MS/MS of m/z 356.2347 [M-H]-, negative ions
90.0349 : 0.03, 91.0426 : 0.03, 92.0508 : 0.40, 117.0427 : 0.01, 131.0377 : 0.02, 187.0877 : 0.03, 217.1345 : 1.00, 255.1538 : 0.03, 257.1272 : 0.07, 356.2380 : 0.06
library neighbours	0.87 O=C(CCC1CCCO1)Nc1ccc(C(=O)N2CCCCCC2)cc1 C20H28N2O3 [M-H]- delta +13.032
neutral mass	357.2416
formula	C21H31N3O2
fragments	257.1272 C15H17N2O2-; 217.1345 C13H17N2O-; 187.0877 C11H11N2O-; 92.0508 C6H6N-
groups	amide, secondary amine, benzene ring, piperidine
smiles	O=C(CCC1CCNCC1)Nc1ccc(C(=O)N2CCCCCC2)cc1
instrument	Bruker timsTOF Pro 2
collision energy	60 eV
ccs	204.5
